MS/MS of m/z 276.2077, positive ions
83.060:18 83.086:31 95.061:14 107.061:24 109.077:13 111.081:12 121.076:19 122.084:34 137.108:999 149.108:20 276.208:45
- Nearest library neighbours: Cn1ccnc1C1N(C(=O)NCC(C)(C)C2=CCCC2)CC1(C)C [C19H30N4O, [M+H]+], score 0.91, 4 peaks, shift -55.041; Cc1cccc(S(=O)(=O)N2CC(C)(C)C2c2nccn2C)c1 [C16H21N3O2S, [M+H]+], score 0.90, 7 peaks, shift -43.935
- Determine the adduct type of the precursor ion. [M+H]+
- Exact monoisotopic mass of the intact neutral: 275.1998
- Formula: C16H25N3O
- Annotated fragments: 137.108 C8H13N2+; 122.084 C7H10N2+; 83.086 C6H11+
- SMILES: Cn1ccnc1C1N(C(=O)CC2CCCC2)CC1(C)C
- Which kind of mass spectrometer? Bruker timsTOF Pro 2
- Which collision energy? 20/40/60 eV combined
- Collision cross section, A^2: 168.4
